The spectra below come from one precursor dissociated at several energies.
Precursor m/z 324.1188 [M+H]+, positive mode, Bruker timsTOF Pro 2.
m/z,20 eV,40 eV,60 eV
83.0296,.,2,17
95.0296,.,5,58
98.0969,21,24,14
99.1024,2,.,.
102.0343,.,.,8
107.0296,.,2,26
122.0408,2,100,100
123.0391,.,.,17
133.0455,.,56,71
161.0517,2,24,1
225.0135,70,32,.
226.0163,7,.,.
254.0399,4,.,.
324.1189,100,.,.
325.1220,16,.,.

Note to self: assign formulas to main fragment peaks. 225.0135 C9H6FN2O2S+, 161.0517 C9H6FN2+, 98.0969 C6H12N+, 95.0296 C6H4F+. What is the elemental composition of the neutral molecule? C15H18FN3O2S. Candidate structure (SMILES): CCC1CCN(S(=O)(=O)c2cnn(-c3ccccc3F)c2)C1. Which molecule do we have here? 4-[(3-ethylpyrrolidin-1-yl)sulfonyl]-1-(2-fluorophenyl)-1H-pyrazole.
